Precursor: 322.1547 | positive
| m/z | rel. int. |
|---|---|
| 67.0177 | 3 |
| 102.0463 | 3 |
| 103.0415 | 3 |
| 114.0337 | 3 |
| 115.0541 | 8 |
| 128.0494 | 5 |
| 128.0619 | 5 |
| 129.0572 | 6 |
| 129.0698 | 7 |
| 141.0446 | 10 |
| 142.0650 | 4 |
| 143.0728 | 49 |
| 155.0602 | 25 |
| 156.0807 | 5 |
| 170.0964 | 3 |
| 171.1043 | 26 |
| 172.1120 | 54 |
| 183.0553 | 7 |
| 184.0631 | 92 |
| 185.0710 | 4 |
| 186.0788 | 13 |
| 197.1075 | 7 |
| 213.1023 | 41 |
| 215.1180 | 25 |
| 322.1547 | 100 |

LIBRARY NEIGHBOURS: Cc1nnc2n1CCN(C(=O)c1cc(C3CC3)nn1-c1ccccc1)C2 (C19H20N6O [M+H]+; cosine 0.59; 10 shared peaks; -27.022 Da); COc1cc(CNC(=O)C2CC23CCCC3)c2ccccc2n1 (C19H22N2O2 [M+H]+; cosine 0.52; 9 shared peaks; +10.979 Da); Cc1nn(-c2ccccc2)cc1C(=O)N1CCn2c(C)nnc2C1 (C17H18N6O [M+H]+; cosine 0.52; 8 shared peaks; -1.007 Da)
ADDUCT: [M+H]+
FORMULA: C19H19N3O2
FRAGMENTS: 215.1180 C13H15N2O+; 213.1023 C13H13N2O+; 186.0788 C11H10N2O+; 184.0631 C11H8N2O+; 172.1120 C12H14N+; 171.1043 C12H13N+; 155.0602 C10H7N2+; 143.0728 C10H9N+
SMILES: c1(C(=O)NN=Cc2ccc(C)o2)cc(CCC)nc2ccccc12
INSTRUMENT: Orbitrap ID-X, MSn scans merged into one pseudo-MS2
COLLISION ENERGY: merged NCE 20/40/45/60
